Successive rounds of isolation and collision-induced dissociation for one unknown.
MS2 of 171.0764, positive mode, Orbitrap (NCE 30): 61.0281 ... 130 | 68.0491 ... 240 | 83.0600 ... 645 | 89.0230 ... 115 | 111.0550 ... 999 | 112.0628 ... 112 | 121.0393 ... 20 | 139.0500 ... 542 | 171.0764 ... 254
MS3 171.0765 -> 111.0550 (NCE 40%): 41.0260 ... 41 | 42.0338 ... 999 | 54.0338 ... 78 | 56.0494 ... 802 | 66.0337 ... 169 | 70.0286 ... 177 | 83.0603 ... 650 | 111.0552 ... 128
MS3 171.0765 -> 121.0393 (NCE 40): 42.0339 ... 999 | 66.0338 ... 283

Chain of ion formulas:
C7H11N2O3+ -(C2H4O2)-> C5H7N2O+
C7H11N2O3+ -(CH6O2)-> C6H5N2O+
Ion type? [M+H]+
Assigned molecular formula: C7H10N2O3
Suggested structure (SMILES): C(OC)(C(=O)O)c1cnn(C)c1
